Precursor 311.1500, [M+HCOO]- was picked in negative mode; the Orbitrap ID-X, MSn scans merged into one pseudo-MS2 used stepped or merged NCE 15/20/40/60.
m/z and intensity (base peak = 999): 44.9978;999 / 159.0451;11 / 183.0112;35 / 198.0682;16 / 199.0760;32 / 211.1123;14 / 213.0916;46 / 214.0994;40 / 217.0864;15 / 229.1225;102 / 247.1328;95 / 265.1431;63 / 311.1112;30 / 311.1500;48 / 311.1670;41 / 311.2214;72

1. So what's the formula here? C15H22O4
2. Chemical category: Lipids and lipid-like molecules > Prenol lipids > Terpene lactones
3. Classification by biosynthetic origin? Terpenoids; Sesquiterpenoids
4. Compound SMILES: C1C2OC(=O)C(C)=C2CC2C(CCC2(C)O)C1(C)O
5. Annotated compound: Zedoalactone c
6. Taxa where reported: Curcuma zedoaria, Curcuma phaeocaulis, among others
